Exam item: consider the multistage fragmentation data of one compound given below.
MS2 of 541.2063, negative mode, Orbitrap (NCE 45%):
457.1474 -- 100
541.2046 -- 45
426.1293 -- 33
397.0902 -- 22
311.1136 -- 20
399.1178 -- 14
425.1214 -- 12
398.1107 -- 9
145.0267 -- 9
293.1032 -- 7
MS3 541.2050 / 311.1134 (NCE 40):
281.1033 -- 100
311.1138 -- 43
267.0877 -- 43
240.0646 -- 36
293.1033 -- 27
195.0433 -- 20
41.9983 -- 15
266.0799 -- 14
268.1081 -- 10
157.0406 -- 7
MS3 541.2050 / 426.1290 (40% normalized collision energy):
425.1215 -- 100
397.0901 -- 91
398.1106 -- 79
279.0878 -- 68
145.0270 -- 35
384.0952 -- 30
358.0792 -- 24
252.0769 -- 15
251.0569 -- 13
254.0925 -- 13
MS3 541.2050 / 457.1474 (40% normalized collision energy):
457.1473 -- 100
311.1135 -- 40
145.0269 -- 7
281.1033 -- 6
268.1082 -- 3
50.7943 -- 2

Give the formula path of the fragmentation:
C28H28F3N4O4-, minus C2H9FO2 gives C26H19F2N4O2-
Adduct: [M-H]-
Formula: C28H29F3N4O4
Smiles: Cc1ncc(NC(=O)c2cccc(C(F)(F)F)c2)cc1-c1cnc(OC2CCOCC2)c(N2CCOCC2)c1
